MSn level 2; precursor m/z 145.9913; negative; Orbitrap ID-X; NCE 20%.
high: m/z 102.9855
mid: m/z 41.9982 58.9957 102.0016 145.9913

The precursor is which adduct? [M-H]-. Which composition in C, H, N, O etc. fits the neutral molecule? C4H5NO3S. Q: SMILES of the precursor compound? O=C1NC(C(=O)O)CS1. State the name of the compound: Procysteine.
